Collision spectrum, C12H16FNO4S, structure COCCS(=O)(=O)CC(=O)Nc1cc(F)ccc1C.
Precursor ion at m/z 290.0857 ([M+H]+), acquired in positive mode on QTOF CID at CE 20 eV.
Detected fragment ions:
TALL [> 30 %]: 123.012 [C3H7O3S+] 126.072 [C7H9FN+] 258.059 [C11H13FNO3S+] | MEDIUM [5–30 %]: 165.023 [C5H9O4S+] 166.067 290.085 [C12H17FNO4S+] | SHORT [≤ 5 %]: 138.072 [C8H9FN+]
